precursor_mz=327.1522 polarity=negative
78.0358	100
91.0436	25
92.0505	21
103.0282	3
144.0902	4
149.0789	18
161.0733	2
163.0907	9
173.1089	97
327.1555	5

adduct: [M-H]-
neutral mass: 328.1587
formula: C19H21FN2O2
smiles: CC1(Cc2ccc(F)cc2)CCCN1Cc1cncc(C(=O)O)c1
instrument: Bruker timsTOF Pro 2
collision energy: 40 eV
ccs: 184.6
